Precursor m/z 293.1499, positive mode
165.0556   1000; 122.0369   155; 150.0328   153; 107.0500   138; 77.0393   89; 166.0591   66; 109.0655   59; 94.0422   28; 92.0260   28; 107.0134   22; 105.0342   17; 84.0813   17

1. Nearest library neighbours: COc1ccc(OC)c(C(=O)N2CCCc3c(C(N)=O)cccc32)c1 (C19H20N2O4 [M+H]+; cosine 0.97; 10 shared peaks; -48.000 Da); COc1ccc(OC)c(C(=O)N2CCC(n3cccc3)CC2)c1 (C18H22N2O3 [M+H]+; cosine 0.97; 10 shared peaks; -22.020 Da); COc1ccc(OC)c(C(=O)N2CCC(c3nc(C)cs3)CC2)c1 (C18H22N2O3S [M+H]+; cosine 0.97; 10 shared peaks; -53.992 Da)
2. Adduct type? [M+H]+
3. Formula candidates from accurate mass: C15H20N2O4 (+1.1 ppm), C10H20F4N2O3 (+5.5 ppm), C6H19F3N8S (+7.1 ppm), C13H17FN6O (-7.4 ppm), C15H21ClN4 (-9.8 ppm); 23 CHNOPSFCl formulas within 10 ppm
4. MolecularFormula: C15H20N2O4
5. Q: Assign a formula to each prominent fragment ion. 165.0556 C9H9O3+, 122.0369 C7H6O2+, 109.0655 C7H9O+, 107.0500 C7H7O+, 77.0393 C6H5+
6. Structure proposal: COc1ccc(OC)c(C(=O)NC2CCCCNC2=O)c1
7. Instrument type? Bruker timsTOF Pro 2
8. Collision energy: 40 eV
9. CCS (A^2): 167.4
